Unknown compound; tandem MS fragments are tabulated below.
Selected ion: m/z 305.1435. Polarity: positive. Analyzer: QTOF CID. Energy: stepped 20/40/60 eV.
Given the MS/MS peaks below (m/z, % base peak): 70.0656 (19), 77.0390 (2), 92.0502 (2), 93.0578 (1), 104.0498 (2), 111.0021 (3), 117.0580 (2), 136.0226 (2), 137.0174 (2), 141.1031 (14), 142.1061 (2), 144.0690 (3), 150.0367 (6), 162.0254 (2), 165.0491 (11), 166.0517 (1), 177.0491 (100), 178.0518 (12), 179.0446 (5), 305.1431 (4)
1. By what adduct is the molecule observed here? [M+H]+
2. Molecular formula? C15H20N4OS
3. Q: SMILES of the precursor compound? CNC(=O)C1CCCN1Cc1c(C2CC2)nc2sccn12
